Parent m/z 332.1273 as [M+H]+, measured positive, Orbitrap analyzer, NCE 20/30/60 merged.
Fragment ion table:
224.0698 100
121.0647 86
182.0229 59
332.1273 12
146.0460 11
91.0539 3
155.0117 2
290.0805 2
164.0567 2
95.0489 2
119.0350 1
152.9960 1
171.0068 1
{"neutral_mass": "331.1200", "formula": "C16H18ClN5O", "fragments": "224.0698 C9H11ClN5+, 182.0229 C6H5ClN5+, 146.0460 C6H4N5+, 121.0647 C8H9O+", "groups": "methoxy; benzene ring; imidazole; pyrimidine; aryl chloride", "smiles": "COc1ccc(CNc2nc(Cl)nc3c2ncn3C(C)C)cc1"}
